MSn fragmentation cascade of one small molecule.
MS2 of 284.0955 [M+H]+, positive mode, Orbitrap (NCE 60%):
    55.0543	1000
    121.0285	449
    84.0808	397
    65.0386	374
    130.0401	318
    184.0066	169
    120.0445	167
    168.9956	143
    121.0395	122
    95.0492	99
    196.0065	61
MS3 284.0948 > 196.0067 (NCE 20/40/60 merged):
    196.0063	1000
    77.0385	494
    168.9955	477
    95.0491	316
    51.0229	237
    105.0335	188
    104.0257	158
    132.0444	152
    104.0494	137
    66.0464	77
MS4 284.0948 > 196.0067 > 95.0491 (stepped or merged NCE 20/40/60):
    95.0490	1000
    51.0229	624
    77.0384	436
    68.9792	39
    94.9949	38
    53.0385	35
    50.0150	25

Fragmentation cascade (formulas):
C13H18NO4S+ -(C5H12O)-> C8H6NO3S+
Which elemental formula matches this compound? C13H17NO4S
Translate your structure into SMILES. CC1CCCCN1S(=O)(=O)c1ccccc1C(=O)O
